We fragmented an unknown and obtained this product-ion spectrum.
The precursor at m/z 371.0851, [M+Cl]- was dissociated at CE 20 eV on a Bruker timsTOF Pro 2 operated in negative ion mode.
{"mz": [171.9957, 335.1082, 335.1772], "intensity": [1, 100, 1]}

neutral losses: ClH (hydrogen chloride) to 335.1082
formula: C16H18ClFN4O
groups: amide; benzene ring; aryl fluoride; aryl chloride
smiles: CC(C)c1nc2n(n1)CC(NC(=O)c1cc(F)cc(Cl)c1)CC2
